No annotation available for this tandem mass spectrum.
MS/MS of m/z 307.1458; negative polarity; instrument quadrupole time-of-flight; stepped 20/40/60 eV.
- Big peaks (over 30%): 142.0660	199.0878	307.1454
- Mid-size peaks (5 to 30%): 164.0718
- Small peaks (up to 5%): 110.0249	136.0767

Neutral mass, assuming [M-H]-: 307.1458 + 1.0073 = 308.1531 Da.
Only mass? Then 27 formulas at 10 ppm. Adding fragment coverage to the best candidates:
C16H21FN2O3 -1.8 ppm, 100%
C19H20N2O2 +1.9 ppm, 100%
C9H18F2N8O2 +3.2 ppm, 100%
C14H21ClN6 +4.7 ppm, 89%
C16H24N2O2S -9.0 ppm, 100%
Rather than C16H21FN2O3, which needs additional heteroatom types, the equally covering C19H20N2O2 is selected (+1.9 ppm, RDBE 11).
Which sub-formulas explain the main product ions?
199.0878 C12H11N2O-, loss of C7H8O
164.0718 C9H10NO2-, loss of C10H9N
142.0660 C10H8N-, loss of C9H11NO2
Bond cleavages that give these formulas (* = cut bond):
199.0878 *NCC(=O)Nc1cccc2ccccc12
164.0718 *C(=O)CNC(=O)C1CC=CCC1
142.0660 *Nc1cccc2ccccc12
Structure: O=C(CNC(=O)C1CC=CCC1)Nc1cccc2ccccc12 (C19H20N2O2).
